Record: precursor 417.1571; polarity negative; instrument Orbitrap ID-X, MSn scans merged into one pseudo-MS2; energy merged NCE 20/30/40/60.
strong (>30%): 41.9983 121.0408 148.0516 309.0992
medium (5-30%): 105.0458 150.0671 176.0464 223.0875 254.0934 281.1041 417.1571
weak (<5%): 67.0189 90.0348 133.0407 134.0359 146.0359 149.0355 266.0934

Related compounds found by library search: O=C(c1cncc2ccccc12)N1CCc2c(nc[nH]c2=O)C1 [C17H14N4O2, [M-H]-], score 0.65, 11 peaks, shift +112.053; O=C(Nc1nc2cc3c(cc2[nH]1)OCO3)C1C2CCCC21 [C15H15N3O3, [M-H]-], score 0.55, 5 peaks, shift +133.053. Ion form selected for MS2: [M-H]-. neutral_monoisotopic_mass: 418.1641. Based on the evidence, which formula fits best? C23H22N4O4. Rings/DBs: 15. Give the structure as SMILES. c1ccccc1COC(=O)NCc1ccc(C(=O)N2CCc3c(nc[nH]c3=O)C2)cc1.
